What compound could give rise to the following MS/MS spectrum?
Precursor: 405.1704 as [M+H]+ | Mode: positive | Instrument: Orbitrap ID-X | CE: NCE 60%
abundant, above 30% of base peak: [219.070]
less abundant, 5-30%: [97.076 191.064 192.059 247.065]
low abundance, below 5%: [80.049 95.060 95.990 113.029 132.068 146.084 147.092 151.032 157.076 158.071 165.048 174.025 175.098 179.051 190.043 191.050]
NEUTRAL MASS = 404.1631
FRAGMENTS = 247.065 C11H11N4OS+, 219.070 C10H11N4S+, 192.059 C9H10N3S+, 175.098 C9H11N4+, 97.076 C5H9N2+
FORMULA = C18H24N6O3S
SMILES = CCOC(=O)N1CCN(C(=O)CSc2ccc(-n3nc(C)cc3C)nn2)CC1
